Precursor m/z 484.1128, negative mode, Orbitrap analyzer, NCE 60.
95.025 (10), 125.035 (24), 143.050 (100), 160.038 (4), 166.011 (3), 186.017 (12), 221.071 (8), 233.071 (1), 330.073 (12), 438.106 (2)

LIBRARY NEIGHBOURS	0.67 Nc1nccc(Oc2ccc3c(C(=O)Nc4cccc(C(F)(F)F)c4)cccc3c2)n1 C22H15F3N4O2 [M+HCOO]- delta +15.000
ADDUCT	[M+HCOO]-
CANDIDATE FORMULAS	C23H16F3N3O3 (+0.5 ppm), C20H21Cl2F2N5 (+0.9 ppm), C13H29Cl2FN5O2PS (+1.2 ppm), C28H19ClFNO (+1.5 ppm), C13H25F3N3O6PS (-1.8 ppm); 124 CHNOPSFCl formulas within 5 ppm
FORMULA	C23H16F3N3O3
FRAGMENTS	221.071 C14H9N2O-, 143.050 C10H7O-, 125.035 C5H5N2O2-, 95.025 C4H3N2O-
GROUPS	amide; alcohol; benzene ring; pyrimidine; trifluoromethyl
SMILES	c1cc(C(=O)Nc2cccc(C(F)(F)F)c2)c2ccc(Oc3cc(CO)ncn3)cc2c1
